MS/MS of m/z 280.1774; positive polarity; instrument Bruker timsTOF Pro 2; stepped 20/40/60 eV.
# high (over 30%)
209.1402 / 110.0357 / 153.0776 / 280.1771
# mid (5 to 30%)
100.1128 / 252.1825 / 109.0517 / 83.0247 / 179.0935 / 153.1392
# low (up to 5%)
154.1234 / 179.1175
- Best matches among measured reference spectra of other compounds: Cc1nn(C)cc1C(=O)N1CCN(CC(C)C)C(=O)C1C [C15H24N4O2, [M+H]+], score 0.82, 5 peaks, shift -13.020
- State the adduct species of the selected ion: [M+H]+
- Neutral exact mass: 279.1695
- Write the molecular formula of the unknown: C13H21N5O2
- Calculate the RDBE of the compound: 6
- What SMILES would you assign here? CC(C)CN1CCN(C(=O)c2cnn(C)n2)C(C)C1=O
